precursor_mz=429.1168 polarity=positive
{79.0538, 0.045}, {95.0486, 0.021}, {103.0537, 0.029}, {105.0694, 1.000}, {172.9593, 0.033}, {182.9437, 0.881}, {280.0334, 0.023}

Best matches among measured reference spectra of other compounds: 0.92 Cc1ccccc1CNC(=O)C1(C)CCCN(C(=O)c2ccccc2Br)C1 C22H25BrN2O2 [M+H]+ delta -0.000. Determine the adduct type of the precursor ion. [M+H]+. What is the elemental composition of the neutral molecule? C22H25BrN2O2. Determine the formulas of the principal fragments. 182.9437 C7H4BrO+; 105.0694 C8H9+; 79.0538 C6H7+. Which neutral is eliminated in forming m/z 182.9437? C15H22N2O. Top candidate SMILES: Cc1ccc(CNC(=O)C2(C)CCCN(C(=O)c3cccc(Br)c3)C2)cc1. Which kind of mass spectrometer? Orbitrap ID-X. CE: 60% (normalized).
